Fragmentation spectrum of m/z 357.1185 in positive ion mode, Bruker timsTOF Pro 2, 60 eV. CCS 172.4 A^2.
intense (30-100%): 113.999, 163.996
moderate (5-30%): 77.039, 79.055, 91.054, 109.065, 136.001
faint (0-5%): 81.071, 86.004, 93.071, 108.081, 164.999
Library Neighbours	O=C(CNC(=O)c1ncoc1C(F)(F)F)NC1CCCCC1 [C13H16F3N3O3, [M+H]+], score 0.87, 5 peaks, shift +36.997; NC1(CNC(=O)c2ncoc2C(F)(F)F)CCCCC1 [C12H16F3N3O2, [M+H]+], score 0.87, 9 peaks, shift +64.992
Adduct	[M+H]+
Candidate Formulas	C16H19F2N2O3P (+3.1 ppm), C16H22FN2O2PS (-3.2 ppm), C15H15F3N4O3 (+4.5 ppm), C14H19F3O7 (+8.2 ppm), C15H18ClF5N2 (+9.4 ppm); 98 CHNOPSFCl formulas within 10 ppm
Formula	C15H15F3N4O3
Precursor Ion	C15H16F3N4O3+
Fragments	163.996 C5HF3NO2+; 136.001 C4HF3NO+; 108.081 C7H10N+; 91.054 C7H7+; 81.071 C6H9+
Groups	amide, pyrrolidine, trifluoromethyl
Smiles	Cc1nnc(C23CCCC2CN(C(=O)c2ncoc2C(F)(F)F)C3)o1
